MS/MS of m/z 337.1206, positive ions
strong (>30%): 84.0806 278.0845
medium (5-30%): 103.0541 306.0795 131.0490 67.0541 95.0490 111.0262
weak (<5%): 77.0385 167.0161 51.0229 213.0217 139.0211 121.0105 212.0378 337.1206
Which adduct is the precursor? [M+H]+. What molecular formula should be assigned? C16H20N2O4S. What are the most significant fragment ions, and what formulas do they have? 306.0795 C15H16NO4S+, 278.0845 C14H16NO3S+, 131.0490 C9H7O+, 111.0262 C6H7S+, 103.0541 C8H7+, 95.0490 C6H7O+, 84.0806 C5H10N+, 67.0541 C5H7+. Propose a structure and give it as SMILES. CNC(=O)C1(NC(=O)C2Cc3ccccc3S2(=O)=O)CCCC1. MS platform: Orbitrap ID-X, MSn scans merged into one pseudo-MS2. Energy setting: stepped or merged NCE 15/20/40/60.
